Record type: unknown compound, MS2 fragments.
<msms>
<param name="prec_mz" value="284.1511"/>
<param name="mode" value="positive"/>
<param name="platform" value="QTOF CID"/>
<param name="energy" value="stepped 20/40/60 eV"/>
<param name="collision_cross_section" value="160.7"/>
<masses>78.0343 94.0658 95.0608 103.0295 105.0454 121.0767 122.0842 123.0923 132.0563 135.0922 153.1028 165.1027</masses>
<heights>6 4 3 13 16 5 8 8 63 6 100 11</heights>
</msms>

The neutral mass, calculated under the [M+H]+ assumption, is 284.1511 - 1.0073 = 283.1438 Da.
The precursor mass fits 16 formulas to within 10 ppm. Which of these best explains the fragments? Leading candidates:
C15H17N5O +1.8 ppm, 100%
C12H18FN5O2 -2.2 ppm, 100%
C13H22N3O2P -4.0 ppm, 100%
Parsimony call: C15H17N5O (+1.8 ppm, RDBE 10) beats C12H18FN5O2, which covers the fragments equally but needs more heteroatom kinds.
Identify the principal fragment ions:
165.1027 C9H13N2O+, loss of C6H5N3
153.1028 C8H13N2O+, loss of C7H5N3
132.0563 C7H6N3+, loss of C8H12N2O
105.0454 C6H5N2+, loss of C9H13N3O
103.0295 C6H3N2+, loss of C9H15N3O
Fragment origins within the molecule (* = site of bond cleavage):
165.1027 *CC1CCOC1c1ccnn1C
153.1028 *C1CCOC1c1ccnn1C
132.0563 *CNc1ncccc1C#N
105.0454 *c1ncccc1C#N
Annotation: Cn1nccc1C1OCCC1CNc1ncccc1C#N, C15H17N5O
